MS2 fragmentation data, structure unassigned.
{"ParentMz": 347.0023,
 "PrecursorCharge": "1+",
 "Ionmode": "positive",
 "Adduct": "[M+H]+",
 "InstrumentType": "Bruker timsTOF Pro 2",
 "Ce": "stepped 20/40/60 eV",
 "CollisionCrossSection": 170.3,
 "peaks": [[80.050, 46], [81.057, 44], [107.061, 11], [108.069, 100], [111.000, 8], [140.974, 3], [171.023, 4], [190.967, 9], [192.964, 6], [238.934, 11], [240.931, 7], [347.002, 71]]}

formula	C13H12Cl2N2O3S
smiles	COc1c(S(=O)(=O)Nc2cccc(C)n2)ccc(Cl)c1Cl
